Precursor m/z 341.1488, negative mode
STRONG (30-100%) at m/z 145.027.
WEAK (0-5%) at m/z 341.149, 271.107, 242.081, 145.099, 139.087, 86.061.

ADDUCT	[M-H]-
NEUTRAL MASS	342.1555
FORMULA	C17H21F3N2O2
PRECURSOR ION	C17H20F3N2O2-
FRAGMENTS	145.027 C7H4F3-; 139.087 C7H11N2O-
SMILES	CC(C)C(=O)N1CCC(NC(=O)c2ccc(C(F)(F)F)cc2)CC1
INSTRUMENT	Bruker timsTOF Pro 2
COLLISION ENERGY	40 eV
CCS	185.1
